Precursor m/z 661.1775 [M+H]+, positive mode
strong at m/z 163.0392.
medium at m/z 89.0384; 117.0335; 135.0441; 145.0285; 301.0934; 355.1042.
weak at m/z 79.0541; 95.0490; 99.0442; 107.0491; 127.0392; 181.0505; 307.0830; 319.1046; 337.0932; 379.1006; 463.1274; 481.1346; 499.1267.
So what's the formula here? C31H32O16
Which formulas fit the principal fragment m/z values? 163.0392 C9H7O3+, 145.0285 C9H5O2+, 135.0441 C8H7O2+
Any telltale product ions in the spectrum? 163.0392 = caffeoyl acylium
Top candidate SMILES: CC(O)(CC(=O)O)CC(=O)OC1C(OC(=O)C=Cc2ccc(O)c(O)c2)CC(O)(C(=O)O)CC1OC(=O)C=Cc1ccc(O)c(O)c1
Instrument: Orbitrap ID-X
Energy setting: merged NCE 15/20/60
